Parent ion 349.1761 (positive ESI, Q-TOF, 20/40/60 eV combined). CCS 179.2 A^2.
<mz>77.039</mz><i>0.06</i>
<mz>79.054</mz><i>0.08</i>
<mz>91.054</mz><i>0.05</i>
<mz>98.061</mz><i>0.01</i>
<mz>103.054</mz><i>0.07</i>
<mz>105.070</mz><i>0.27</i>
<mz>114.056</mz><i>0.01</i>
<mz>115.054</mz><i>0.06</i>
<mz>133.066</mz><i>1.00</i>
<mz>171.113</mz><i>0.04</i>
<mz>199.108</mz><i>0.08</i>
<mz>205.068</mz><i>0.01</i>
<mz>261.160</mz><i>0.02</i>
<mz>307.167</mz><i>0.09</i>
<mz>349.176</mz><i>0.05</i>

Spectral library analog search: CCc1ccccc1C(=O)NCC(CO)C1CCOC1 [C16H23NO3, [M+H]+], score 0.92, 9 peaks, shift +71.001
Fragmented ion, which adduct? [M+H]+
Mass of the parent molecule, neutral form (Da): 348.1685
Anyone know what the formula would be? C18H24N2O5
Key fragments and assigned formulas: 307.167 C16H23N2O4+, 133.066 C9H9O+, 105.070 C8H9+
Which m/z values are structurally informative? 91.054 = benzyl/tropylium, 77.039 = phenyl
Proposed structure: CCc1ccccc1C(=O)N1CCOC(CN(CC(=O)O)C(C)=O)C1
State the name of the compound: 2-(N-{[4-(2-ethylbenzoyl)morpholin-2-yl]methyl}acetamido)acetic acid
